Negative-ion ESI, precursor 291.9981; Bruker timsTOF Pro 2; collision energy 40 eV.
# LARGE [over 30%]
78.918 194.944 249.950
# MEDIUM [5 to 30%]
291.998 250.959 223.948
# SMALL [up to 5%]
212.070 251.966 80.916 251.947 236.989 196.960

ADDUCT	[M-H-H2O]-
NEUTRAL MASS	311.0157
FORMULA	C13H14BrNO3
PRECURSOR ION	C13H11BrNO2-
GROUPS	carboxylic acid; amide; benzene ring; aryl bromide
SMILES	C=CCN(CC(=O)O)C(=O)Cc1ccc(Br)cc1
